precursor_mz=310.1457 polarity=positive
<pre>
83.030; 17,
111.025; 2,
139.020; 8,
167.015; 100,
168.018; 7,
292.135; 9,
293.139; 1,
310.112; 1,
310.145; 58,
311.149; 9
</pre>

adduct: [M+H]+
formula: C16H20FNO4
name: 3-fluoro-4-[3-(hydroxymethyl)-3-propylpyrrolidine-1-carbonyl]benzoic acid
smiles: CCCC1(CO)CCN(C(=O)c2ccc(C(=O)O)cc2F)C1
instrument: Bruker timsTOF Pro 2
collision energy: stepped 20/40/60 eV
ccs: 173.2
